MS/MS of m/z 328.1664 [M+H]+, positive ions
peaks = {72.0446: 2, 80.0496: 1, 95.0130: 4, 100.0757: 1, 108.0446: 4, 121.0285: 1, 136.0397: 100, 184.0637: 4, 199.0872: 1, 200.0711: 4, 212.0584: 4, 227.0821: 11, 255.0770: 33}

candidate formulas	C11H21N9OS (+0.4 ppm), C18H21N3O3 (+2.5 ppm), C17H26ClNO3 (-3.0 ppm), C11H26FN5OS2 (+8.7 ppm), C12H26ClN3O5 (+9.2 ppm); 36 CHNOPSFCl formulas within 10 ppm
formula	C18H21N3O3
fragments	255.0770 C14H11N2O3+; 227.0821 C13H11N2O2+; 212.0584 C12H8N2O2+; 200.0711 C12H10NO2+; 184.0637 C11H8N2O+; 136.0397 C7H6NO2+; 108.0446 C6H6NO+
smiles	N(C(=O)c1ccc(OC)nc1)c1cccc(C(=O)N(CC)CC)c1
instrument	Bruker timsTOF Pro 2
collision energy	40 eV
ccs	184.5
